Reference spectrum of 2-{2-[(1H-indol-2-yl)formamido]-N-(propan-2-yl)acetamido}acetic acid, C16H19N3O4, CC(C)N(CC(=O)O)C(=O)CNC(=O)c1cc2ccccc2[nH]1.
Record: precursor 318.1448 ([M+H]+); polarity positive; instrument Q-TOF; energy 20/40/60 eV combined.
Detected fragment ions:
[89.0385,231]
[116.0500,201] (C8H6N+)
[118.0865,389] (C5H12NO2+)
[130.0624,32]
[130.0664,226]
[144.0454,999] (C9H6NO+)
[173.0726,24] (C10H9N2O+)
[176.1070,32]
[201.0668,228] (C11H9N2O2+)
CCS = 177.3
